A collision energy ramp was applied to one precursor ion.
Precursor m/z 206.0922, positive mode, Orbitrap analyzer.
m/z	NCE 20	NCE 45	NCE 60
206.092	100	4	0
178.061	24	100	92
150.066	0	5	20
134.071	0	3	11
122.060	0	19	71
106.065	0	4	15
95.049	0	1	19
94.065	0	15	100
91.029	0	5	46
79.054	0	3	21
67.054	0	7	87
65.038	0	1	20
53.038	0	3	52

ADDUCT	[M+H]+
FRAGMENTS	178.061 C8H8N3O2+, 150.066 C7H8N3O+, 134.071 C7H8N3+
FORMULA	C10H11N3O2
SMILES	CCn1ncc2c(C(=O)O)cc(C)nc21
